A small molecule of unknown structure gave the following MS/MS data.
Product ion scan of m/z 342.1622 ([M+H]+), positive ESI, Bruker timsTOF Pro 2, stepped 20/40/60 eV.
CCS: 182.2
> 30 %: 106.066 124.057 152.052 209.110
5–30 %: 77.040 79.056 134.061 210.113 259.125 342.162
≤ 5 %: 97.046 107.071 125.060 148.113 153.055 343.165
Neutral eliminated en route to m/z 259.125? C4H5NO
Best-fit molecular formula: C19H20FN3O2
Moieties: amide, benzene ring, aryl fluoride
SMILES: NC(=O)c1ccc(CN(C(=O)c2[nH]ccc2C2CC2)C2CC2)c(F)c1
